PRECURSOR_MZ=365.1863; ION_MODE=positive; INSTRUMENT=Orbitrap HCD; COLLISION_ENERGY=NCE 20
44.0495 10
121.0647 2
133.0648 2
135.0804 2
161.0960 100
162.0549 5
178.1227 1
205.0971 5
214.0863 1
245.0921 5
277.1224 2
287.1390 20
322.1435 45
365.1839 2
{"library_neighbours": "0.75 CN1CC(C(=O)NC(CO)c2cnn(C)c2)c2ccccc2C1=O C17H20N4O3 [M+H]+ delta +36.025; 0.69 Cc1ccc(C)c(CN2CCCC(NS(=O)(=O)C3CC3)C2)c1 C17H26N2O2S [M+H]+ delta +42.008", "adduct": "[M+H]+", "neutral_mass": "364.1787", "candidate_formulas": "C22H24N2O3 (+0.9 ppm), C19H25FN2O4 (-2.2 ppm), C16H25N6O2P (+3.7 ppm); 30 CHNOPSFCl formulas within 5 ppm", "formula": "C22H24N2O3", "smiles": "COc1ccccc1C1(CNC(=O)C2CN(C)C(=O)c3ccccc32)CC1"}
